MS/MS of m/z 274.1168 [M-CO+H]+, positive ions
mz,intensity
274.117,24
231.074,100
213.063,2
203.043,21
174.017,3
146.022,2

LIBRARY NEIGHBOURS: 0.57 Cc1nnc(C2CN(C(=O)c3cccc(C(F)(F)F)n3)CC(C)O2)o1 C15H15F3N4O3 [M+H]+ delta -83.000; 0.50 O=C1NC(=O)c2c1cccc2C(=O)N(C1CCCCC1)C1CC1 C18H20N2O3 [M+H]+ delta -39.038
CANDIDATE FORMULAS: C13H14F3N3O2 (+2.1 ppm), C11H11N9O2 (+2.9 ppm), C12H25Cl2NOS (+3.5 ppm); 37 CHNOPSFCl formulas within 10 ppm
FORMULA: C13H14F3N3O2
FRAGMENTS: 231.074 C10H10F3N2O+, 203.043 C8H6F3N2O+, 174.017 C7H3F3NO+
SMILES: C1CCN(C(=O)c2cccc(C(F)(F)F)n2)C(C)C(=O)N1
INSTRUMENT: Bruker timsTOF Pro 2
COLLISION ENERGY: 20 eV
CCS: 159.1
